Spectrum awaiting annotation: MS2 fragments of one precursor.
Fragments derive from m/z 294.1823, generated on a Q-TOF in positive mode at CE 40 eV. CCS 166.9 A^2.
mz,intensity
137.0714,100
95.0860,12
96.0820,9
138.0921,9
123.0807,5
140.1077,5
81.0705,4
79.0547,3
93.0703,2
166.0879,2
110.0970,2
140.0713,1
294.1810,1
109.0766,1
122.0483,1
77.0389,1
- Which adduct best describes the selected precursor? [M+H]+
- Based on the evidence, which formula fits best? C15H23N3O3
- Annotation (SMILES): Cc1nn(C)c(C)c1C(=O)N1CCCC(CCC(=O)O)C1
